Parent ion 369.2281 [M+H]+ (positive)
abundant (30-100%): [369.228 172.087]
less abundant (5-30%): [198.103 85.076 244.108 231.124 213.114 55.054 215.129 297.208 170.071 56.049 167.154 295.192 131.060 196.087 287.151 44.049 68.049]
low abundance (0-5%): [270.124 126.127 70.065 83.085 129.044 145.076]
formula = C21H28N4O2
fragments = 244.108 C13H14N3O2+, 231.124 C12H15N4O+, 215.129 C12H15N4+, 213.114 C12H13N4+, 198.103 C12H12N3+, 172.087 C10H10N3+, 85.076 C4H9N2+, 55.054 C4H7+
groups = ester; tertiary amine; benzene ring; piperazine; pyrimidine
smiles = CCOC(=O)c1nc(N2CCN(C3CCCCC3)CC2)c2ccccc2n1
name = ethyl 4-(4-cyclohexylpiperazin-1-yl)quinazoline-2-carboxylate
instrument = Orbitrap ID-X
collision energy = NCE 20/45/60 merged
